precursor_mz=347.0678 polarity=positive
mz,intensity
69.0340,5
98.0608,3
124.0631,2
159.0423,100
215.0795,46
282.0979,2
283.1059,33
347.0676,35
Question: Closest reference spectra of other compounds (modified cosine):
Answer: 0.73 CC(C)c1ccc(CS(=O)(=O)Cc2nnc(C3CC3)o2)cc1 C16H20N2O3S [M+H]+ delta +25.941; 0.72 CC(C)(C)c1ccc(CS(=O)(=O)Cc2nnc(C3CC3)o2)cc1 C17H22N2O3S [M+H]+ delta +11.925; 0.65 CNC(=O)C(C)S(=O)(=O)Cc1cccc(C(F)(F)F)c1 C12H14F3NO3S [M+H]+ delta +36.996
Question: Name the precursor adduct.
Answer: [M+H]+
Question: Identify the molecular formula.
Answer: C14H13F3N2O3S
Question: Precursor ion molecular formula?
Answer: C14H14F3N2O3S+
Question: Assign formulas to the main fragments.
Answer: 159.0423 C8H6F3+
Question: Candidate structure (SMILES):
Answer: O=S(=O)(Cc1ccc(C(F)(F)F)cc1)Cc1noc(C2CC2)n1
Question: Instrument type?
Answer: Bruker timsTOF Pro 2
Question: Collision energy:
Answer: 20 eV
Question: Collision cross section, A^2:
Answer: 166.3
